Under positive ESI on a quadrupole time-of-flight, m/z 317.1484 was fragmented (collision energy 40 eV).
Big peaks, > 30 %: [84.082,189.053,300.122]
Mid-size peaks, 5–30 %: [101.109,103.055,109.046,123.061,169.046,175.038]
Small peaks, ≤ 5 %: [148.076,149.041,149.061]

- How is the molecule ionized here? [M+H]+
- Neutral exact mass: 316.1399
- What's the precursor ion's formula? C15H20F3N2O2+
- Which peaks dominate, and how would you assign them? 300.122 C15H17F3NO2+, 189.053 C9H8F3O+, 84.082 C5H10N+
- Determine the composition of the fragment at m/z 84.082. C5H10N+
- Which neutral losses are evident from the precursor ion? H3N (ammonia) to 300.122
- Anyone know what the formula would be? C15H19F3N2O2
- RDBE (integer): 6
- Substructures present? amide; primary amine; benzene ring; pyrrolidine; trifluoromethyl
- Putative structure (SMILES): C(N)C1CCCN1C(=O)CCc1ccccc1OC(F)(F)F
